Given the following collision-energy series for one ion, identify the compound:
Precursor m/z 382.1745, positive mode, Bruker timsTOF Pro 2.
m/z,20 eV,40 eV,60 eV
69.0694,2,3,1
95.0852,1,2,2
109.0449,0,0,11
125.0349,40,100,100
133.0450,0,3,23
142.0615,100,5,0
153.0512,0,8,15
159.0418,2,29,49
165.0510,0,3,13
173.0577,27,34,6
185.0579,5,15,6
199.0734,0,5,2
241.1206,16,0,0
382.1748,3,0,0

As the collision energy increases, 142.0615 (C5H8N3O2+) gives way to 125.0349 (C5H5N2O2+) as the dominant ion.
Question: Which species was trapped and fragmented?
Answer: [M+H]+
Question: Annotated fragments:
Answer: 241.1206 C14H16F3+; 185.0579 C10H8F3+; 173.0577 C9H8F3+; 165.0510 C10H7F2+; 159.0418 C8H6F3+; 153.0512 C9H7F2+; 142.0615 C5H8N3O2+; 125.0349 C5H5N2O2+
Question: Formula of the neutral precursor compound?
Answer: C19H22F3N3O2
Question: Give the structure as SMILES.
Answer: Cn1nc(C(=O)NC(c2cccc(C(F)(F)F)c2)C2CCCCC2)cc1O
